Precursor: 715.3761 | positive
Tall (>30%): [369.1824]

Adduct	[2M+Na]+
Formula	C16H30N2O4S
Rdbe	3
Instrument	Bruker timsTOF Pro 2
Collision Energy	20/40/60 eV combined
Ccs	263.8
